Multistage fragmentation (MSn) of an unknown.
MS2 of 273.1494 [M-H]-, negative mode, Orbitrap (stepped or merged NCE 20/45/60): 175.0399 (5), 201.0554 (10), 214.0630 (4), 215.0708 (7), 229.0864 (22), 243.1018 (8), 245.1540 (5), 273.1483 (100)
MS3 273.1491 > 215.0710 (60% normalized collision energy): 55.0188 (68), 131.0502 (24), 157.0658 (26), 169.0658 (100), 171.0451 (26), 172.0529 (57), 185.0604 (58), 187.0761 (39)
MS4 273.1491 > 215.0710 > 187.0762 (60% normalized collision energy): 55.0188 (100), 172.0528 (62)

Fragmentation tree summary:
C17H21O3- -(C4H10)-> C13H11O3- -(CO)-> C12H11O2-
{"formula": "C17H22O3", "smiles": "CCC(C)C=C(C)C=Cc1cc(O)c(C)c(O)c1C=O"}
